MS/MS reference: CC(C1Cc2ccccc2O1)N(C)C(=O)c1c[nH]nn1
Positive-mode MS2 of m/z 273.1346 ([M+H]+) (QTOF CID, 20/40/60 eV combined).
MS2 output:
idx	peak_mz	Height [%]	assignment
1	70.0291	11
2	91.0546	100	C7H7+
3	96.0197	24	C3H2N3O+
4	107.0496	21	C7H7O+
5	119.0861	10	C9H11+
6	127.0612	18	C4H7N4O+
7	147.0808	65	C10H11O+
8	273.1351	40	C14H17N4O2+
Collision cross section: 161.8
